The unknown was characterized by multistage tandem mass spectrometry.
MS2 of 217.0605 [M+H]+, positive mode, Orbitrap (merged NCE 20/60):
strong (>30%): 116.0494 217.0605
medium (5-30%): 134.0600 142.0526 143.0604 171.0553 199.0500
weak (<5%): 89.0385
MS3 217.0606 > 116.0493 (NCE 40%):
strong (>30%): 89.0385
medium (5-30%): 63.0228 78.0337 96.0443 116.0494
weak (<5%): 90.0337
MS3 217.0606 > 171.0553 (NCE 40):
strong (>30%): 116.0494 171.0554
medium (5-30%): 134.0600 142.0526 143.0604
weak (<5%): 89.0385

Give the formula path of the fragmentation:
C11H9N2O3+ -(CH2O2)-> C10H7N2O+
State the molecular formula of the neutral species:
C11H8N2O3
Candidate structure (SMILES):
O=C(O)c1ccc(-c2ccccn2)[nH]c1=O
